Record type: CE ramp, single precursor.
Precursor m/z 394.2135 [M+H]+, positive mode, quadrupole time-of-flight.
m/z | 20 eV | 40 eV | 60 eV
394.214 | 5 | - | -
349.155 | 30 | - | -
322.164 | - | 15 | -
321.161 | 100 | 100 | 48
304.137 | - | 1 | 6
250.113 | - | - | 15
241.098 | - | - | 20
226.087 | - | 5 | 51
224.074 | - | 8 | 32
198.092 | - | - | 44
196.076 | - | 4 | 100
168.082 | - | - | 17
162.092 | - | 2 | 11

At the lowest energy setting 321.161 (C20H21N2O2+) is the base peak; at the highest, 196.076 (C13H10NO+) is.
{"fragments": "349.155 C21H21N2O3+; 321.161 C20H21N2O2+; 250.113 C16H14N2O+; 241.098 C14H13N2O2+; 226.087 C14H12NO2+; 198.092 C13H12NO+; 196.076 C13H10NO+; 168.082 C12H10N+", "formula": "C23H27N3O3", "smiles": "CN(C)C(=O)C1(NC(=O)c2cncc(-c3ccc4c(c3)CCO4)c2)CCCCC1", "name": "5-(2,3-dihydro-1-benzofuran-5-yl)-N-[1-(dimethylcarbamoyl)cyclohexyl]pyridine-3-carboxamide"}
